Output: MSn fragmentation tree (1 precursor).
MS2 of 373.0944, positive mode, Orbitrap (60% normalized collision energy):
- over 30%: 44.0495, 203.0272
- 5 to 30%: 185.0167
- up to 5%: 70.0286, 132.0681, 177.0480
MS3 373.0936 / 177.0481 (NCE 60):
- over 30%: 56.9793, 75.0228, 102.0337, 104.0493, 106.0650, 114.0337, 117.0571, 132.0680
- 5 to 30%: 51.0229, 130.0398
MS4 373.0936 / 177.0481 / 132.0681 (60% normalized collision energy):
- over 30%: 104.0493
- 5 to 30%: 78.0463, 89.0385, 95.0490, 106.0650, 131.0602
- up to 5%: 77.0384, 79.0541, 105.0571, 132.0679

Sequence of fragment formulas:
C15H16F3N4O2S+, minus C6H7F3N2O2 gives C9H9N2S+, minus CHS gives C8H8N2+
1. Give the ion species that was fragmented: [M+H]+
2. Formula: C15H15F3N4O2S
3. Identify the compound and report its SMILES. n1scc(NC(=O)NC(C)C(=O)NCC(F)(F)F)c1-c1ccccc1
